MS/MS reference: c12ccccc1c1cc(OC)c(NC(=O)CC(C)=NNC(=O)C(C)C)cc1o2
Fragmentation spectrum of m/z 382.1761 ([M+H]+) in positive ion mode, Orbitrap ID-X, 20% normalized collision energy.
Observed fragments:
294.1237  5 | 214.0863  72 | 169.0972  35 | 99.0552  100 | 71.0491  3
